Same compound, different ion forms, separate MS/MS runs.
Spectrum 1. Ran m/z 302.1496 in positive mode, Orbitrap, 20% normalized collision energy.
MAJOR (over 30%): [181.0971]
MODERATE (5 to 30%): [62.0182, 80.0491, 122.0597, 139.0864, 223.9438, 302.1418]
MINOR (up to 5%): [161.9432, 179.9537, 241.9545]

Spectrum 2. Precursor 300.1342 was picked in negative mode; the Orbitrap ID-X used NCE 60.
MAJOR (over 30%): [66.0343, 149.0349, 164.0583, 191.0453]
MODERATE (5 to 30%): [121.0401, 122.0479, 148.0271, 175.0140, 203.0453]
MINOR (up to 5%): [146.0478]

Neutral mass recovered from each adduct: 301.1423 from 302.1496 as [M+H]+; 301.1415 from 300.1342 as [M-H]-.
MolecularFormula:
C16H19N3O3
Give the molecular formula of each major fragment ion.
from the [M-H]- precursor, 203.0453 C10H7N2O3-; 191.0453 C9H7N2O3-; 164.0583 C8H8N2O2-; 146.0478 C8H6N2O-; 66.0343 C4H4N-
SMILES:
COc1ccc(NC(C)=O)cc1NC(=O)CCn1cccc1
